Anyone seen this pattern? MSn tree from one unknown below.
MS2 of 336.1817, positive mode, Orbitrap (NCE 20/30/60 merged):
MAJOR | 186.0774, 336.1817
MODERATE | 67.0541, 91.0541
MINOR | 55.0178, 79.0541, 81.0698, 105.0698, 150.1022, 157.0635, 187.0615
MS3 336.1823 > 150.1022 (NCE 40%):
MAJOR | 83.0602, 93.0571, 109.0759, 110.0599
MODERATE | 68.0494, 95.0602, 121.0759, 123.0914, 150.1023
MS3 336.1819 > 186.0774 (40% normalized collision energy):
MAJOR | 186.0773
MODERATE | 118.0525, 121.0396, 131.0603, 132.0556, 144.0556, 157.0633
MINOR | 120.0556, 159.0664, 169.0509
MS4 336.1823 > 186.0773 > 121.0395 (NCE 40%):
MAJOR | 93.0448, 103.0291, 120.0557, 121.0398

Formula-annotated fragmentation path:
C19H22N5O+ -(C10H14O)-> C9H8N5+
How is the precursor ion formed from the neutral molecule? [M+H]+. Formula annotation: C19H21N5O. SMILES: c1cnc(-n2cccn2)c(-c2noc(C3CC3C3CCCCC3)n2)c1.
